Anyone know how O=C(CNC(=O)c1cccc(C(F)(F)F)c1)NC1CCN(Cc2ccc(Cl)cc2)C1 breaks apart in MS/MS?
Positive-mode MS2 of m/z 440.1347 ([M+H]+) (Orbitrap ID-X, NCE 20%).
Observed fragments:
abundant: [125.015; 211.099 [C11H16ClN2+]; 440.135 [C21H22ClF3N3O2+]]
less abundant: [68.049 [C4H6N+]; 85.075 [C4H9N2+]; 194.073 [C11H13ClN+]; 221.084 [C12H14ClN2+]]
low abundance: [230.042]
